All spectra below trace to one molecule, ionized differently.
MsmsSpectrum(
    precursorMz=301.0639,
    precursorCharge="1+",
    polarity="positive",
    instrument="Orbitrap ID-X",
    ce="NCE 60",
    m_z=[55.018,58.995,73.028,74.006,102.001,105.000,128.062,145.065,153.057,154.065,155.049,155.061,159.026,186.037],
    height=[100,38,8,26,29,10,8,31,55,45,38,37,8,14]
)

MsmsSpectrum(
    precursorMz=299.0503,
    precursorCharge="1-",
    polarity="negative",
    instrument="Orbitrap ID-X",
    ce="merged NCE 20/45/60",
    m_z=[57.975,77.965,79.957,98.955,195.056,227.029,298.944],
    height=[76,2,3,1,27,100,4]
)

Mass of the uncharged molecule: 300.0566 from 301.0639 as [M+H]+; 300.0576 from 299.0503 as [M-H]-.
FORMULA	C15H12N2O3S
FRAGMENTS	from the [M+H]+ precursor, 128.062 C10H8+; 105.000 C3H5O2S+; 73.028 C3H5O2+; 58.995 C2H3S+; 55.018 C3H3O+
SMILES	O=C(O)CCSc1nnc(-c2ccc3ccccc3c2)o1
